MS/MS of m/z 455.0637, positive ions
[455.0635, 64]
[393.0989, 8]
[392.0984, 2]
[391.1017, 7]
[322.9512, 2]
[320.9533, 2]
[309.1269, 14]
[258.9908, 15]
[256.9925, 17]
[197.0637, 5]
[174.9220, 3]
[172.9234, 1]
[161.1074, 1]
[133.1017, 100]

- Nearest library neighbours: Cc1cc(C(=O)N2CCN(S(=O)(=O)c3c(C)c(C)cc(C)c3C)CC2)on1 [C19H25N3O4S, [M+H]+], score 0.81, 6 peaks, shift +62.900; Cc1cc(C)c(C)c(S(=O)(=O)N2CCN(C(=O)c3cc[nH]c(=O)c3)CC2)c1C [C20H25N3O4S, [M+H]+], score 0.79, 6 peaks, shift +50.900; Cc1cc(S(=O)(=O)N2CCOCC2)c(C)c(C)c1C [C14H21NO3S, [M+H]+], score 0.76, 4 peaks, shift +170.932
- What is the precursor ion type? [M+H]+
- Molecular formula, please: C19H23BrN2O4S
- Major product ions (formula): 309.1269 C15H21N2O3S+; 256.9925 C9H10BrN2O2+; 197.0637 C10H13O2S+; 133.1017 C10H13+
- Which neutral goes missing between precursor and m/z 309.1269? C4H3BrO
- What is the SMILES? Cc1cc(C)c(C)c(S(=O)(=O)N2CCN(C(=O)c3ccc(Br)o3)CC2)c1C
- MS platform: Bruker timsTOF Pro 2
- Which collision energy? 20 eV
- CCS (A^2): 197.5
